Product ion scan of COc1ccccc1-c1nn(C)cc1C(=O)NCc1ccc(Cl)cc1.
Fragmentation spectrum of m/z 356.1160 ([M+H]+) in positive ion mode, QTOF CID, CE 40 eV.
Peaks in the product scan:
[200.059,100], [215.082,81] [C12H11N2O2+], [125.016,54] [C7H6Cl+], [174.080,30], [187.087,30] [C11H11N2O+], [189.103,22], [146.060,7], [160.077,6], [159.093,5], [172.064,4], [132.082,3], [118.066,2] [C8H8N+]
Collision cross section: 189.6
